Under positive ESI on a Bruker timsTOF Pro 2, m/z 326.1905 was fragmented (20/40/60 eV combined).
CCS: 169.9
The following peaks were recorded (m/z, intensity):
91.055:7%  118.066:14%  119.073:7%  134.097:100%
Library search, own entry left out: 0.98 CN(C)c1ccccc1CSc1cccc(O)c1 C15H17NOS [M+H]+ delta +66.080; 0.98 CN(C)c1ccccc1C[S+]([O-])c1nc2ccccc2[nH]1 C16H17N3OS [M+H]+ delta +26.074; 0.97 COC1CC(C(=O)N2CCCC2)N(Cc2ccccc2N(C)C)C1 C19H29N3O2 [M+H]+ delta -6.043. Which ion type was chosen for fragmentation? [M+H]+. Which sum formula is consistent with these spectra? C16H27N3O2S. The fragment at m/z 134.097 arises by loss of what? C7H16N2O2S. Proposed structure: CN(C)c1ccccc1CN1CCCCC1CNS(C)(=O)=O. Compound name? N-[(1-{[2-(dimethylamino)phenyl]methyl}piperidin-2-yl)methyl]methanesulfonamide.
